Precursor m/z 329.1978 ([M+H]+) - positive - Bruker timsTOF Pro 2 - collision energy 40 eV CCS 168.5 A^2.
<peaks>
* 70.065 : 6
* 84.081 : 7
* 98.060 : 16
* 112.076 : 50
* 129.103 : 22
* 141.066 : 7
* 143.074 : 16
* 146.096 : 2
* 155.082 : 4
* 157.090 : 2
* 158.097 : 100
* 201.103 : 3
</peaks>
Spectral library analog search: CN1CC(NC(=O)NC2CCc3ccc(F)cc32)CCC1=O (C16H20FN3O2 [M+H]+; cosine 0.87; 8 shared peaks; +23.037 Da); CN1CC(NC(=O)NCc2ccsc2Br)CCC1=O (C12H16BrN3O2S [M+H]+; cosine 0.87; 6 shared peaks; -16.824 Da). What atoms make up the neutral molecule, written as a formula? C18H24N4O2. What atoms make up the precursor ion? C18H25N4O2+. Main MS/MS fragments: 158.097 C11H12N+; 143.074 C10H9N+; 141.066 C6H9N2O2+; 129.103 C6H13N2O+; 112.076 C6H10NO+; 98.060 C5H8NO+; 84.081 C5H10N+; 70.065 C4H8N+. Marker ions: 84.081 = tetrahydropyridinium (piperidine type). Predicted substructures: lactam; urea; benzene ring; indole. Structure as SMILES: Cc1cccc2c(CCNC(=O)NC3CCC(=O)N(C)C3)c[nH]c12. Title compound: 3-[2-(7-methyl-1H-indol-3-yl)ethyl]-1-(1-methyl-6-oxopiperidin-3-yl)urea.
